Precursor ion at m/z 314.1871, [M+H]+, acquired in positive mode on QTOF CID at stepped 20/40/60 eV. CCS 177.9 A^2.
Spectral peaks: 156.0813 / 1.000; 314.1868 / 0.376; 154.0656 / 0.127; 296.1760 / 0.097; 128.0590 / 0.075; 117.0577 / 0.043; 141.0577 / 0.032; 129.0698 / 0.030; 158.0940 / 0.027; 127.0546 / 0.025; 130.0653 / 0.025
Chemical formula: C18H23N3O2
Can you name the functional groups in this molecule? amide, alcohol, tertiary amine, benzene ring, pyridine, piperidine
Write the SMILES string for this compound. Cc1cc(CN2CCCC(O)(CC(N)=O)C2)cc2cccnc12
What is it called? 2-{3-hydroxy-1-[(8-methylquinolin-6-yl)methyl]piperidin-3-yl}acetamide
